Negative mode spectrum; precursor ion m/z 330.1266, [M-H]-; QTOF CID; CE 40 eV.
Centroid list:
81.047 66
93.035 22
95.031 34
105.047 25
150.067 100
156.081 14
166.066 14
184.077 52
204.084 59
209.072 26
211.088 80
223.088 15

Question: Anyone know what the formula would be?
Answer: C17H18FN3O3
Question: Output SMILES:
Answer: Cn1ncc(C(=O)O)c1C(=O)N1CCC(c2ccccc2F)CC1
